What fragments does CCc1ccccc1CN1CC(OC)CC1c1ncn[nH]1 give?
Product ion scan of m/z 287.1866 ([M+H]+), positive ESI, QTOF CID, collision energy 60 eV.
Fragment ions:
119.086 / 38.8% C9H11+
117.070 / 47.6% C9H9+
115.055 / 21.3% C9H7+
104.062 / 24.2% C8H8+
103.055 / 30.5% C8H7+
93.070 / 8.5% C7H9+
91.055 / 100.0% C7H7+
77.039 / 25.9% C6H5+
